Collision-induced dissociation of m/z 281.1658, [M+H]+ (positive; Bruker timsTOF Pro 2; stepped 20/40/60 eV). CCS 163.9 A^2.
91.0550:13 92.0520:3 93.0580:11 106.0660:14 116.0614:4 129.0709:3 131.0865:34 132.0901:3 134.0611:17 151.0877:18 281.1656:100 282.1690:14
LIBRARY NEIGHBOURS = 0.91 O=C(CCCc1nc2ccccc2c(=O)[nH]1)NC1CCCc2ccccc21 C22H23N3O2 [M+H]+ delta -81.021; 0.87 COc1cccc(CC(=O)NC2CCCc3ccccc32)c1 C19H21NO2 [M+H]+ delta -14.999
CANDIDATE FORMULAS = C15H21FN2O2 (-0.7 ppm), C18H20N2O (+3.4 ppm), C8H18F2N8O (+4.9 ppm); 14 CHNOPSFCl formulas within 10 ppm
FORMULA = C18H20N2O
FRAGMENTS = 151.0877 C8H11N2O+, 134.0611 C8H8NO+, 131.0865 C10H11+, 106.0660 C7H8N+, 91.0550 C7H7+
DIAGNOSTIC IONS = 91.0550 = benzyl/tropylium
SMILES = c1cncc(CCC(=O)NC2CCCc3ccccc32)c1
